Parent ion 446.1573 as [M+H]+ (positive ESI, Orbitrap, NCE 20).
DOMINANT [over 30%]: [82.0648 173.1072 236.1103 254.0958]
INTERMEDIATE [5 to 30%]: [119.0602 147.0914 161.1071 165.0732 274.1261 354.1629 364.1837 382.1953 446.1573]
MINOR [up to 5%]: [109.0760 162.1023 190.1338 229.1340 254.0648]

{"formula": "C22H27N3O3S2", "fragments": "382.1953 C22H28N3OS+, 354.1629 C20H24N3OS+, 254.0958 C11H16N3O2S+, 236.1103 C13H18NOS+, 173.1072 C11H13N2+, 165.0732 C10H13S+, 161.1071 C10H13N2+, 147.0914 C9H11N2+", "groups": "amide, aniline nitrogen, sulfonamide, thioether, benzene ring", "smiles": "CC(C)Sc1ccc(CC(=O)NCCN2c3ccccc3N(C3CC3)S2(=O)=O)cc1"}
